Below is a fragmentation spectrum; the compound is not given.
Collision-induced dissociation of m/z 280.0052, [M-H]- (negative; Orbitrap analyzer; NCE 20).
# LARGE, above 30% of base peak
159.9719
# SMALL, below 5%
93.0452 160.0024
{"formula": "C12H9Cl2N3O", "smiles": "O=C(Nc1cccnc1)Nc1cc(Cl)ccc1Cl"}
